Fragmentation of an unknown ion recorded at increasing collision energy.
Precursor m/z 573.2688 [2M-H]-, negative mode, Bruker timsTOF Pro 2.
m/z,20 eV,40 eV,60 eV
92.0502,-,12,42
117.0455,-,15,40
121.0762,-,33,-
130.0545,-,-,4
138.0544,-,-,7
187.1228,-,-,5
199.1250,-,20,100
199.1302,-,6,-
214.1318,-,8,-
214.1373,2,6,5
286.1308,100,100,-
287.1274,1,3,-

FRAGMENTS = 286.1308 C14H16N5O2-; 92.0502 C6H6N-
FORMULA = C14H17N5O2
SMILES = O=C(O)C1(NCc2nnnn2-c2ccccc2)CCCC1
